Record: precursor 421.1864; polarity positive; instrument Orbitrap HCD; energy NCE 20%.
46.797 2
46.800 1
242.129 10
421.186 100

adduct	[M+H]+
neutral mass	420.1798
formula	C23H24N4O4
precursor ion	C23H25N4O4+
rdbe	14
smiles	c1ccccc1-c1cn(CC(=O)Nc2ccc3c(c2)OCCO3)nc1N1CCOCC1
